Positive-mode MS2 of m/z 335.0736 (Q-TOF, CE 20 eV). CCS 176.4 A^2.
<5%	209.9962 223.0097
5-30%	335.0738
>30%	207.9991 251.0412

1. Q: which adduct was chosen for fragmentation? [M+H]+
2. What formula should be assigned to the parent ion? C15H16ClN4OS+
3. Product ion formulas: 251.0412 C12H12ClN2S+, 207.9991 C10H7ClNS+
4. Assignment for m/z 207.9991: C10H7ClNS+
5. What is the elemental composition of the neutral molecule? C15H15ClN4OS
6. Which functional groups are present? tertiary amine; benzene ring; thiazole; aryl chloride
7. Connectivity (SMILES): Cc1nc(CN(C)Cc2csc(-c3ccc(Cl)cc3)n2)no1
8. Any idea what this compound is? {[2-(4-chlorophenyl)-1,3-thiazol-4-yl]methyl}(methyl)[(5-methyl-1,2,4-oxadiazol-3-yl)methyl]amine
